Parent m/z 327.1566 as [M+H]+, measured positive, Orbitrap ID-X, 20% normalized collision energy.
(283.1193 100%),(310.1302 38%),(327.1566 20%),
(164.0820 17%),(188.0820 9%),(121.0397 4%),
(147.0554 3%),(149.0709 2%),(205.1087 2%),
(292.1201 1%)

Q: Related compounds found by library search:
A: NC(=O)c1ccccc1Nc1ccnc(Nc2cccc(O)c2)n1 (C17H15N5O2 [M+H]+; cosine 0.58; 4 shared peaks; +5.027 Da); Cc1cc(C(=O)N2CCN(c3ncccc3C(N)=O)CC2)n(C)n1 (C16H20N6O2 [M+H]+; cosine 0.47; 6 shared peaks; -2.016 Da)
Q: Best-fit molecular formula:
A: C16H18N6O2
Q: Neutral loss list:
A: H3N (ammonia) to 310.1302
Q: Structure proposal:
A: Cc1ncncc1C(=O)N1CCN(c2ncccc2C(N)=O)CC1
